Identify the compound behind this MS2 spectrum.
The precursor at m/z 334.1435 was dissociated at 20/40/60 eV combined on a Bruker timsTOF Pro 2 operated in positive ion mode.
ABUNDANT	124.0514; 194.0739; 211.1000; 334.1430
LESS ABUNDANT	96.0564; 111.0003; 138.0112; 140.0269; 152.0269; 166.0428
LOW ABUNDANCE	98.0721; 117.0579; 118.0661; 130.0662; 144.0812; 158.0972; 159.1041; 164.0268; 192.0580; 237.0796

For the [M+H]+ case the neutral comes to 334.1435 - 1.0073 = 333.1362 Da.
My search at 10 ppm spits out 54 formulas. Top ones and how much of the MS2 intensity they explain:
C12H21FN5O3P -1.1 ppm, 100%
C16H20ClN5O +1.8 ppm, 100%
C15H20N5O2P +2.3 ppm, 100%
C14H16FN7O2 +3.8 ppm, 100%
Coverage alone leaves C16H20ClN5O and C15H20N5O2P tied. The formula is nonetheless C16H20ClN5O (+1.8 ppm, RDBE 9).
Annotated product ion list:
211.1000 C11H16ClN2+, loss of C5H5N3O
194.0739 C11H13ClN+, loss of C5H8N4O
166.0428 C9H9ClN+, loss of C7H12N4O
138.0112 C7H5ClN+, loss of C9H16N4O
124.0514 C5H6N3O+, loss of C11H15ClN2
The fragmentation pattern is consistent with Cn1ccc(NC(=O)NC2CCCN(c3ccccc3Cl)C2)n1, formula C16H20ClN5O.
